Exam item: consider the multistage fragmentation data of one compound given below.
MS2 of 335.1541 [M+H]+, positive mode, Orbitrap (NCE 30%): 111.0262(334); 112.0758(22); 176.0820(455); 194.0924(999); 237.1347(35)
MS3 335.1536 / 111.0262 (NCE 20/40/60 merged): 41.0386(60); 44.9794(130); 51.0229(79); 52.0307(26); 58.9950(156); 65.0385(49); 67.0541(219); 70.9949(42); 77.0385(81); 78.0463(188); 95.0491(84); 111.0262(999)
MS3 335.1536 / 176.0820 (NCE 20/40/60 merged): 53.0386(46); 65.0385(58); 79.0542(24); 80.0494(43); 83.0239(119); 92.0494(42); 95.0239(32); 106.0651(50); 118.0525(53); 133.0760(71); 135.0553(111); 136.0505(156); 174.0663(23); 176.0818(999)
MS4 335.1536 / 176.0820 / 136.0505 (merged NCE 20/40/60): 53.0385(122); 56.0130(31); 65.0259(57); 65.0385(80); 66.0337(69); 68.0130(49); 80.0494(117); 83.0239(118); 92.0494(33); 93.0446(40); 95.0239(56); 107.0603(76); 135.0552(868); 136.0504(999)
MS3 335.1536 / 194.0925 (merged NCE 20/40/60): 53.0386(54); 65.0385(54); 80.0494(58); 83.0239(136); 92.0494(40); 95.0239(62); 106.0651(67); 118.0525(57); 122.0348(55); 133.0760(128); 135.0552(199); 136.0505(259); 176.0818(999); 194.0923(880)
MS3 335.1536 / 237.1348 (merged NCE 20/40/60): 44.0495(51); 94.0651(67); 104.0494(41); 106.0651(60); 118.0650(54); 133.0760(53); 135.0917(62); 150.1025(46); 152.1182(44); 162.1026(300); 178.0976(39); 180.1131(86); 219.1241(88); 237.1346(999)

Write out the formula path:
C16H23N4O2S+, minus C10H16N4O2 gives C6H7S+
C16H23N4O2S+, minus C7H13NOS gives C9H10N3O+, minus C3H4 gives C6H6N3O+
C16H23N4O2S+, minus C7H11NS gives C9H12N3O2+
C16H23N4O2S+, minus C5H6S gives C11H17N4O2+
Formula	C16H22N4O2S
Smiles	c1(CN(C)C(=O)Nc2cc(C3CCCO3)nn2C)ccc(C)s1
